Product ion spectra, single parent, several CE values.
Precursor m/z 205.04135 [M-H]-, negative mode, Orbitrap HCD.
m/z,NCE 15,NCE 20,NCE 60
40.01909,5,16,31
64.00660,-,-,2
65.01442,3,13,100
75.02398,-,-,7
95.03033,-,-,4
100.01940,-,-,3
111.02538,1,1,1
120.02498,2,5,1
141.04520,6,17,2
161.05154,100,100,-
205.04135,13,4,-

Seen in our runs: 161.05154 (C9H6FN2-) tops the low-energy scan, 65.01442 (C3HN2-) tops the high-energy scan.
{"fragments": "161.05154 C9H6FN2-, 141.04520 C9H5N2-, 65.01442 C3HN2-", "formula": "C10H7FN2O2", "smiles": "O=C(O)c1cc(-c2ccccc2F)n[nH]1"}
